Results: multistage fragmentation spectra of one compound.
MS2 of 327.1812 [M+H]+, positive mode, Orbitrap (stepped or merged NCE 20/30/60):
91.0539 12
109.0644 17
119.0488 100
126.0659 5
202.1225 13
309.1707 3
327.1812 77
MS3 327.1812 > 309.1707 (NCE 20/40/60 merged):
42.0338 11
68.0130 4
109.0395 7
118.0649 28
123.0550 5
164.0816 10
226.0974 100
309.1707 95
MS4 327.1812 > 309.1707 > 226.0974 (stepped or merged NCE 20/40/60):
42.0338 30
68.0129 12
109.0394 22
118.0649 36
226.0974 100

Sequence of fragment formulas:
C18H23N4O2+ -(H2O)-> C18H21N4O+
Empirical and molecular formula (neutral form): C18H22N4O2
Give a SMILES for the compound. COc1cc(NC2CCN(C(=O)c3cccc(C)c3)CC2)ncn1
